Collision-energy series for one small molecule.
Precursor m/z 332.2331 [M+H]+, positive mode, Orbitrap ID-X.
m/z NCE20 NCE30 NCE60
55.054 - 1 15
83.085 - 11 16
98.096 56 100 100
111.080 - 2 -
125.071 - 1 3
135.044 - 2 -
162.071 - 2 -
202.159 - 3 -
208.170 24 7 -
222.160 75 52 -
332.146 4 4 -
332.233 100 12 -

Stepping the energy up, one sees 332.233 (C19H30N3O2+) lose its lead to 98.096 (C6H12N+).
{"fragments": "222.160 C12H20N3O+; 208.170 C13H22NO+; 98.096 C6H12N+; 83.085 C6H11+; 55.054 C4H7+", "formula": "C19H29N3O2", "smiles": "C(=O)(CC1CCCC1)N1CCC(Cn2cnc(C)c(C)c2=O)CC1", "name": "3-{[1-(2-cyclopentylacetyl)piperidin-4-yl]methyl}-5,6-dimethyl-3,4-dihydropyrimidin-4-one"}
